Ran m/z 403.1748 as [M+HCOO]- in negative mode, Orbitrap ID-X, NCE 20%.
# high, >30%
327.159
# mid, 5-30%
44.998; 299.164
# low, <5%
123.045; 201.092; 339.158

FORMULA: C21H26O5
GROUPS: ketone, alcohol, steroid-type tetracycle
NAME: prednisone
SMILES: CC12C=CC(=O)C=C1CCC1C2C(=O)CC2(C)C1CCC2(O)C(=O)CO
